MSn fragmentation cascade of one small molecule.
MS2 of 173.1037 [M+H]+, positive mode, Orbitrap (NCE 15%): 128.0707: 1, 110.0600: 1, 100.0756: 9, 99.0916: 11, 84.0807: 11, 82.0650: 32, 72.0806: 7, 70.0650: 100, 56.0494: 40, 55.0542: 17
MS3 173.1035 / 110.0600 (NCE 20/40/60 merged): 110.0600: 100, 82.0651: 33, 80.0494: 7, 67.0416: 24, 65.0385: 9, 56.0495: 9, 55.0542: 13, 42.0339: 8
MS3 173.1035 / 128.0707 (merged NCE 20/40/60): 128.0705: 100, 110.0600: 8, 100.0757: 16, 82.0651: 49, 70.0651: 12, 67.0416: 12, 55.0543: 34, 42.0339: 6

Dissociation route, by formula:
C6H13N4O2+, minus H5N3O gives C6H8NO+
C6H13N4O2+, minus H3N3 gives C6H10NO2+
Provide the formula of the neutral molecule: C6H12N4O2
Any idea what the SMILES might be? NC(CCCCN=[N+]=[N-])C(=O)O
Common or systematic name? azidonorleucine
